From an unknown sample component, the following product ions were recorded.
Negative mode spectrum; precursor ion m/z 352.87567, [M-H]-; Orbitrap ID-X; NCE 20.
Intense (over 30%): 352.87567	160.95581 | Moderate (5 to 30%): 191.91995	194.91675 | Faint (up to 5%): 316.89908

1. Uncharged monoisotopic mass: 353.8843
2. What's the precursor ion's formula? C12H5Cl4O2S-
3. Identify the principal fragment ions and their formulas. 316.89908 C12H4Cl3O2S-, 191.91995 C6H2Cl2OS-, 160.95581 C6H3Cl2O-
4. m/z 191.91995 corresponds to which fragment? C6H2Cl2OS-
5. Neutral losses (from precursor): ClH (hydrogen chloride) to 316.89908
6. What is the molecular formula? C12H6Cl4O2S
7. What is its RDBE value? 8
8. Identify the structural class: Organosulfur compounds > Thioethers > Aryl thioethers
9. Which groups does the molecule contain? phenol; benzene ring; aryl chloride
10. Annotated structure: Oc1c(Cl)cc(Cl)cc1Sc1cc(Cl)cc(Cl)c1O
11. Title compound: bithionol
